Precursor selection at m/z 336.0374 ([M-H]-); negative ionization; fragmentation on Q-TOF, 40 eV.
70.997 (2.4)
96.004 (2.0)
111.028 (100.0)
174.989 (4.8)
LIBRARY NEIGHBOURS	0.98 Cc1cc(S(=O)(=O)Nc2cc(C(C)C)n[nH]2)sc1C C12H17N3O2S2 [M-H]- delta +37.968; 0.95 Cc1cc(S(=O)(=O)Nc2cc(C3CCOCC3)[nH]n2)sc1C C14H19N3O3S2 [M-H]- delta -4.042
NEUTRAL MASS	337.0442
FORMULA	C15H15NO4S2
FRAGMENTS	174.989 C6H7O2S2-; 111.028 C6H7S-
SMILES	Cc1cc(S(=O)(=O)N2c3ccccc3CC2C(=O)O)sc1C
